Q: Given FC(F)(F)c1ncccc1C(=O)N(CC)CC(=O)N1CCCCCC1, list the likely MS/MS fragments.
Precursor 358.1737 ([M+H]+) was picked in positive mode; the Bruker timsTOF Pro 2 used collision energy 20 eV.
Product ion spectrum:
100.113 24 C6H14N+
174.017 11 C7H3F3NO+
231.075 44 C10H10F3N2O+
259.069 100 C11H10F3N2O2+
358.174 5 C17H23F3N3O2+
CCS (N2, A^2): 177.0
